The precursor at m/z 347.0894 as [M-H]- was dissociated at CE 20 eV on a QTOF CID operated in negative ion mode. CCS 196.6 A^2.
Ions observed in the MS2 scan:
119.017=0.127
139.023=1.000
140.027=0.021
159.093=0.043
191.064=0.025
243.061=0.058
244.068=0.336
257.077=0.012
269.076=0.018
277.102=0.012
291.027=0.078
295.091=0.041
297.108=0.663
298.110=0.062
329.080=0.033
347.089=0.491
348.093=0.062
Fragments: 329.080 C14H18FN2O2S2-, 139.023 C4H8FO2S-, 119.017 C4H7O2S-
Formula: C14H21FN2O3S2
Rdbe: 5
Name: 4-fluoro-N-{4-[(1-oxo-1lambda6-thiolan-1-ylidene)amino]phenyl}butane-1-sulfonamide
Smiles: O=S(=O)(CCCCF)Nc1ccc(N=S2(=O)CCCC2)cc1
